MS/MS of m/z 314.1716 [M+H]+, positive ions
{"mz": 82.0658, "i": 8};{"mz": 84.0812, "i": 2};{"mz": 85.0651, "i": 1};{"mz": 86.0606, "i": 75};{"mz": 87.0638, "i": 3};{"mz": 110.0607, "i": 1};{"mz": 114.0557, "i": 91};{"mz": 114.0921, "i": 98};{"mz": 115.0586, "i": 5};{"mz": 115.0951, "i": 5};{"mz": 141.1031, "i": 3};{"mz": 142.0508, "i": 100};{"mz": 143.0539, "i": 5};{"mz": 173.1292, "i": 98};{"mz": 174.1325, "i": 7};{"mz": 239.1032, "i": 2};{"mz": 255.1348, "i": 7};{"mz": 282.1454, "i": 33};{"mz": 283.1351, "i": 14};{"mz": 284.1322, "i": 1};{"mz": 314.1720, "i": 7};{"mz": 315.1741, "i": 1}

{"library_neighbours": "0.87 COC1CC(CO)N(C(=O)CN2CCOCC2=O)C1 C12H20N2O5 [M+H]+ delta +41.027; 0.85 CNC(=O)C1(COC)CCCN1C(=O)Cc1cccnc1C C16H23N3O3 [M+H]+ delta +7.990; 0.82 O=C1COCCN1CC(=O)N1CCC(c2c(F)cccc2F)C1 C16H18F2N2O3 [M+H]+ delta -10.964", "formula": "C14H23N3O5", "fragments": "282.1454 C13H20N3O4+, 255.1348 C12H19N2O4+, 173.1292 C8H17N2O2+, 142.0508 C6H8NO3+, 114.0921 C6H12NO+, 114.0557 C5H8NO2+, 86.0606 C4H8NO+, 82.0658 C5H8N+", "smiles": "CNC(=O)C1(COC)CCCN1C(=O)CN1CCOCC1=O", "instrument": "Bruker timsTOF Pro 2", "collision_energy": "20/40/60 eV combined", "ccs": "167.0"}
